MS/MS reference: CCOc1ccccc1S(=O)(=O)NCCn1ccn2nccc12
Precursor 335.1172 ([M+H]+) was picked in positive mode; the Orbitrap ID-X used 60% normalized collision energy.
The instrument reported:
122.0710 100 C6H8N3+
149.0820 52 C7H9N4+
113.0053 38 C5H5OS+
141.0003 33 C6H5O2S+
150.0898 19 C7H10N4+
132.0554 14 C7H6N3+
108.0554 13 C5H6N3+
81.0444 12
44.9792 6
65.0383 5 C5H5+
95.0601 5
69.0444 5
95.0487 4 C6H7O+
135.0663 4
121.0632 3 C6H7N3+
120.0554 3 C6H6N3+
94.0397 3
107.0602 3
91.0539 3 C7H7+
134.0711 2 C7H8N3+
